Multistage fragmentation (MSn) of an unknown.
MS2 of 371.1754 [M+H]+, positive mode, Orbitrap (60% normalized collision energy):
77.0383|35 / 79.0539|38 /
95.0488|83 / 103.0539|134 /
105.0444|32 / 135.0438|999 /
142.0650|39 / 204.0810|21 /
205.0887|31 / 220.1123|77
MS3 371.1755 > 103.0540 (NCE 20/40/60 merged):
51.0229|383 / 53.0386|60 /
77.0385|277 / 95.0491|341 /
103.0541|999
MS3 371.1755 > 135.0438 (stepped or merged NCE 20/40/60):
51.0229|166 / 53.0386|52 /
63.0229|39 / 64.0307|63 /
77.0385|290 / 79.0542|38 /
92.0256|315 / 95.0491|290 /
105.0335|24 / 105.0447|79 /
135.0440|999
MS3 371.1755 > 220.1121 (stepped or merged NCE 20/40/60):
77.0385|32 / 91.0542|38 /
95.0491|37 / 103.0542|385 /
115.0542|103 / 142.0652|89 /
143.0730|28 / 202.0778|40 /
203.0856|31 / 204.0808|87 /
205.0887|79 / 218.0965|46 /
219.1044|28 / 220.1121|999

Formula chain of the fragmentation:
C24H23N2O2+ -(C16H16N2O2)-> C8H7+
C24H23N2O2+ -(C16H16N2)-> C8H7O2+
C24H23N2O2+ -(C8H9NO2)-> C16H14N+
{"formula": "C24H22N2O2", "class": "Indoles and derivatives", "smiles": "c1ccccc1C(CNC(=O)c1ccccc1OC)c1c[nH]c2ccccc12"}
